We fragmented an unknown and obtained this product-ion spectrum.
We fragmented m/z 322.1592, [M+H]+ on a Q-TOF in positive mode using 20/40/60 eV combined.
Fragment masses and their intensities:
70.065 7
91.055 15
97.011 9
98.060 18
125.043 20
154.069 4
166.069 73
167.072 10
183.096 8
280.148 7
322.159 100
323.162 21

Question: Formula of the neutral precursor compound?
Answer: C16H23N3O2S
Question: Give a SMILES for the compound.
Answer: N1(C(C)=O)CCC(C(=O)NCC2CCCc3sc(C)nc32)C1
